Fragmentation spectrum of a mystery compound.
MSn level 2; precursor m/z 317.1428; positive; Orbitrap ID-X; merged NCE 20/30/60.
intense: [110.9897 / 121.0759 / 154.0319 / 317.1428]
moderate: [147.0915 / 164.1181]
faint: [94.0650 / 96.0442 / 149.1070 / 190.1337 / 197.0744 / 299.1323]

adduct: [M+H]+
neutral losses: H2O (water) to 299.1323
formula: C16H20N4OS
smiles: O=C(NCCN1CCN(c2ccccn2)CC1)c1cccs1
